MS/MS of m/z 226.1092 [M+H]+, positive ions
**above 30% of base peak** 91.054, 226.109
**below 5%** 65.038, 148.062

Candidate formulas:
C9H20FNS2 (-0.9 ppm), C12H11N5 (+2.1 ppm), C9H12FN5O (-3.0 ppm), C8H16FNO5 (+3.0 ppm)
Which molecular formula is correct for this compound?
C12H11N5
Which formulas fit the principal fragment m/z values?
91.054 C7H7+
Class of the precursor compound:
Purines and purine derivatives
Best-matching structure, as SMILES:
c1ccc(CNc2ncnc3nc[nH]c23)cc1
Which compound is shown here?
6-Benzylaminopurine
Which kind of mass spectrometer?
Orbitrap ID-X
Energy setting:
stepped or merged NCE 20/45/60
